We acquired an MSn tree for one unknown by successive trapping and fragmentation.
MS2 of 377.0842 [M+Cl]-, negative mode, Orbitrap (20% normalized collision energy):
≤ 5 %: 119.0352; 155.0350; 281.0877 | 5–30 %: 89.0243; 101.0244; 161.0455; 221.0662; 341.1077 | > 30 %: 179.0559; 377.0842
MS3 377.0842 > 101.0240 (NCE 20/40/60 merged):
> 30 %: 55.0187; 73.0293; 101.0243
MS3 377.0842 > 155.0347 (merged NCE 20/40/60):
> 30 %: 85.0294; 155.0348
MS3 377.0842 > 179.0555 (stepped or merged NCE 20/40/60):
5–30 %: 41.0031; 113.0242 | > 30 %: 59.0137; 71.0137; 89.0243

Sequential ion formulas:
C12H22ClO11- -(C8H17ClO8)-> C4H5O3-
C12H22ClO11- -(C5H15ClO7)-> C7H7O4-
C12H22ClO11- -(C6H11ClO5)-> C6H11O6-
1. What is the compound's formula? C12H22O11
2. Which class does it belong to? Lipids and lipid-like molecules > Fatty Acyls > Fatty acyl glycosides
3. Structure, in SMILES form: O=CC(O)C(O)C(O)C(O)COC1OC(CO)C(O)C(O)C1O
4. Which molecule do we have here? Melibiose, pure
